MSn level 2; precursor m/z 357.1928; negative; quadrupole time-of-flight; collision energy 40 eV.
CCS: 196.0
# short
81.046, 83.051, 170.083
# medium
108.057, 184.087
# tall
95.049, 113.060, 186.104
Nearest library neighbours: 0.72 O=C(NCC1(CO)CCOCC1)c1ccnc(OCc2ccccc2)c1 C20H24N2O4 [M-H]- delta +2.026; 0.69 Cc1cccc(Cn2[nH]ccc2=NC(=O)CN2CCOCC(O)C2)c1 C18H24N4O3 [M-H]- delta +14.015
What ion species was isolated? [M-H]-
Provide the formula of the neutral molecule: C19H26N4O3
Groups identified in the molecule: alcohol, urea, benzene ring, pyrazole
Give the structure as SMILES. Cc1cc(NC(=O)NCC2(CO)CCOCC2)n(Cc2ccccc2)n1
